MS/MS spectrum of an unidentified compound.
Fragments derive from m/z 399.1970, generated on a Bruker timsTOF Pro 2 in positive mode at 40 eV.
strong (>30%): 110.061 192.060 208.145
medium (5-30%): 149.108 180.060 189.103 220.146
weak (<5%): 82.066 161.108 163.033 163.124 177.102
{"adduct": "[M+H]+", "formula": "C20H26N6OS", "smiles": "CCc1cc2c(NCC3CC(=O)N(C)C3c3c(C)nn(C)c3C)ncnc2s1"}
